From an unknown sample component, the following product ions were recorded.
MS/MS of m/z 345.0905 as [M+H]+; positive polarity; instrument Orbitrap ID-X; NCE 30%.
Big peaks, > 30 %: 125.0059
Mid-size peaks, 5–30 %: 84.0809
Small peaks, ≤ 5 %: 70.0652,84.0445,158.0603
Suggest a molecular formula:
C17H16N2O4S
2D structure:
NC(=O)CN1C(=O)C(O)(CC(=O)c2ccc(C)s2)c2ccccc21
